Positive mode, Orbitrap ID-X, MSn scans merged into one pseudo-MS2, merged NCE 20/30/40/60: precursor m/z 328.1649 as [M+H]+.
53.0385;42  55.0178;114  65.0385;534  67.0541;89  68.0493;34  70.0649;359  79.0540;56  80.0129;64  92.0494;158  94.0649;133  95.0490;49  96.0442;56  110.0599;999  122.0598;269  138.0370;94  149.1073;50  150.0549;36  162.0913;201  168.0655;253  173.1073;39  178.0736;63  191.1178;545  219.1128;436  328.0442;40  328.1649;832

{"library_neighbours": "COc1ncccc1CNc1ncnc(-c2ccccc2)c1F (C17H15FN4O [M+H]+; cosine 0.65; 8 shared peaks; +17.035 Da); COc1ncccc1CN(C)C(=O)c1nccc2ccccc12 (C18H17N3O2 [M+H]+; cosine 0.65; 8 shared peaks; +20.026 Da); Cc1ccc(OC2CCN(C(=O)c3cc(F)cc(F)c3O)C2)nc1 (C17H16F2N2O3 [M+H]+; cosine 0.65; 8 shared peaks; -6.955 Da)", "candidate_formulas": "C10H25N5O5S (-0.1 ppm), C13H22ClN7O (+0.6 ppm), C16H23F2N3S (-1.4 ppm), C18H21N3O3 (-2.0 ppm); 18 CHNOPSFCl formulas within 5 ppm", "formula": "C18H21N3O3", "diagnostic_ions": "70.0649 = pyrrolinium (proline/pyrrolidine immonium)", "groups": "amide, pyridine, pyrrolidine", "smiles": "Cc1ccc(OC2CCN(C(=O)c3noc4c3CCCC4)C2)nc1"}
